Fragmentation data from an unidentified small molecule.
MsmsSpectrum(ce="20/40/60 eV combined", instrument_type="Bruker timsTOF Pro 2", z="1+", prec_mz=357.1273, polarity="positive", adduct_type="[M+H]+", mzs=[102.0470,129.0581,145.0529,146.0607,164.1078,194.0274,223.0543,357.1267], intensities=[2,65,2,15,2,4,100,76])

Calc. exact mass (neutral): 356.1195. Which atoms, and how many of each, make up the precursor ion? C19H21N2O3S+. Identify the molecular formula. C19H20N2O3S. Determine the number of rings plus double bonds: 11. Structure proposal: Cc1ccc(C(CO)N(C)S(=O)(=O)c2cccc3cnccc23)cc1.
